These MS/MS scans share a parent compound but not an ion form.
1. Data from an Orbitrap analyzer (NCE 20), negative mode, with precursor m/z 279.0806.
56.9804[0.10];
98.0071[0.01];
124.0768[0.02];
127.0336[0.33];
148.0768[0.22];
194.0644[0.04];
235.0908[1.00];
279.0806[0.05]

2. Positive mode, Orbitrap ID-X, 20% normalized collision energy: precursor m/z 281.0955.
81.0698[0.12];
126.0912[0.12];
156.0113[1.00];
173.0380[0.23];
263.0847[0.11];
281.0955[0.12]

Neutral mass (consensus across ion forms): 280.0879 from 279.0806 as [M-H]-; 280.0882 from 281.0955 as [M+H]+
Composition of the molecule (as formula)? C13H16N2O3S
Peak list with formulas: from the [M+H]+ precursor, 263.0847 C13H15N2O2S+, 173.0380 C6H9N2O2S+, 156.0113 C6H6NO2S+, 126.0912 C7H12NO+, 81.0698 C6H9+
Q: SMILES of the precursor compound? O=C(O)c1csc(CCNC(=O)C2CC=CCC2)n1
